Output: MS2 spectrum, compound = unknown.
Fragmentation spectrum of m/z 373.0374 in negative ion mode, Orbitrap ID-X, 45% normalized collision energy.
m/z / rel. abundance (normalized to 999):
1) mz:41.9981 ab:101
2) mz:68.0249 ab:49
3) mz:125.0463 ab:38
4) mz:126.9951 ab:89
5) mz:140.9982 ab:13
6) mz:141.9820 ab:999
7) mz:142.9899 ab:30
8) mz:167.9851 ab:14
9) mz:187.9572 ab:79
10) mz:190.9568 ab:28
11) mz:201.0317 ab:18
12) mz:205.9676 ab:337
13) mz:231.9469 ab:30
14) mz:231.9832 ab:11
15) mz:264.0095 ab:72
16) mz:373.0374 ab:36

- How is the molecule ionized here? [M-H]-
- Which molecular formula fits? C13H15ClN4O5S
- Assigned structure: c1ncn(CC(=O)NS(=O)(=O)c2cc(Cl)ccc2OCCOC)n1
